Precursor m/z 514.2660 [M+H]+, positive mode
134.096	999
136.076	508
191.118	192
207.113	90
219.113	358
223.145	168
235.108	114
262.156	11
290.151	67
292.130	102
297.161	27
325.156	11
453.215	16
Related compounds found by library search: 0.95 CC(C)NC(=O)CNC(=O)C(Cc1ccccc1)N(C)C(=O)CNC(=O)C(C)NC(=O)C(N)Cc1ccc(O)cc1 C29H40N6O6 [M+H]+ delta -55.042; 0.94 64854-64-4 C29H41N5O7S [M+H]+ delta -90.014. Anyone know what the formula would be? C26H35N5O6. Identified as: DAMGO. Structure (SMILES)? CC(NC(=O)C(N)Cc1ccc(O)cc1)C(=O)NCC(=O)N(C)C(Cc1ccccc1)C(=O)NCCO. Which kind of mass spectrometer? Orbitrap ID-X. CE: 30% (normalized).
